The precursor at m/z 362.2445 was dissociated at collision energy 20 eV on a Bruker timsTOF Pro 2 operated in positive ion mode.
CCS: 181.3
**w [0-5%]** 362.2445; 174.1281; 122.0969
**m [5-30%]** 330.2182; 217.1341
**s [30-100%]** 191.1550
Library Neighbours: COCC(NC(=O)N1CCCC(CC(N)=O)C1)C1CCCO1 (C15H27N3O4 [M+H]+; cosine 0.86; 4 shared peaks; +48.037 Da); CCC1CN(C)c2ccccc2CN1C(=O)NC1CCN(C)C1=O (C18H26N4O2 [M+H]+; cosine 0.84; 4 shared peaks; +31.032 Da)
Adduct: [M+H]+
Candidate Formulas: C13H31N9OS (0.0 ppm), C20H31N3O3 (+1.9 ppm), C20H31F4N (-5.6 ppm), C16H27N9O (+9.3 ppm); 20 CHNOPSFCl formulas within 10 ppm
Formula: C20H31N3O3
Fragments: 330.2182 C19H28N3O2+; 217.1341 C13H17N2O+; 191.1550 C12H19N2+; 174.1281 C12H16N+
Neutral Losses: CH4O (methanol) to 330.2182
Smiles: CCC1CN(C)c2ccccc2CN1C(=O)NCC1(OC)CCOCC1
